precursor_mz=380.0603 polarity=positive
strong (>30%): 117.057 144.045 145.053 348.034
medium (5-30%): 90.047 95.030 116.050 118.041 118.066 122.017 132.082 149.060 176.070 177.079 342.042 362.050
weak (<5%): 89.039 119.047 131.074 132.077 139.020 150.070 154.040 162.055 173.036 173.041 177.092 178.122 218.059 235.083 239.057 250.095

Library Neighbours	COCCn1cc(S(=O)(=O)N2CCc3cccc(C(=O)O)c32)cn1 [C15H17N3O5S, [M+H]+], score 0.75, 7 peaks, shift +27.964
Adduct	[M+H]+
Formula	C17H14FNO6S
Fragments	348.034 C16H11FNO5S+; 177.079 C10H11NO2+; 176.070 C10H10NO2+; 144.045 C9H6NO+; 122.017 C7H3FO+; 117.057 C8H7N+; 95.030 C6H4F+; 90.047 C7H6+
Groups	carboxylic acid, ester, methoxy, aniline nitrogen, sulfonamide, benzene ring, aryl fluoride
Smiles	O=C(O)c1ccc(F)c(S(=O)(=O)N2CCc3cc(C(=O)OC)ccc32)c1
Name	4-fluoro-3-{[5-(methoxycarbonyl)-2,3-dihydro-1H-indol-1-yl]sulfonyl}benzoic acid
Instrument	Bruker timsTOF Pro 2
Collision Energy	40 eV
Ccs	185.3
